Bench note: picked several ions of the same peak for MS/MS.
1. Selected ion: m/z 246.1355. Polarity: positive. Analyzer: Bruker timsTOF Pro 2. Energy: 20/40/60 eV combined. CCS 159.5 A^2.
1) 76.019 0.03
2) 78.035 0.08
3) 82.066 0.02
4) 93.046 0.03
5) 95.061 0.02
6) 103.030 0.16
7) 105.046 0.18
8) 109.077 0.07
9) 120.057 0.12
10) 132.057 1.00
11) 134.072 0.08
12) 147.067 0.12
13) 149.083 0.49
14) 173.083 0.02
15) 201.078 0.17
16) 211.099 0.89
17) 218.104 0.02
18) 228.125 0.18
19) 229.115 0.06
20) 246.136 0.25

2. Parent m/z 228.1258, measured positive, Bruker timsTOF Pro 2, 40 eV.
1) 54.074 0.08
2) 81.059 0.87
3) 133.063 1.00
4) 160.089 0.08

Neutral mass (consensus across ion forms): 245.1282 from 246.1355 as [M+H]+; 245.1291 from 228.1258 as [M+H-H2O]+
- What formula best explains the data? C12H15N5O
- Fragmentation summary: from the [M+H]+ precursor, 228.125 C12H14N5+, 211.099 C12H11N4+, 201.078 C10H9N4O+, 149.083 C7H9N4+, 132.057 C7H6N3+
- Write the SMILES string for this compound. c12cccnc1[nH]c(CNC(=O)C1(N)CCC1)n2
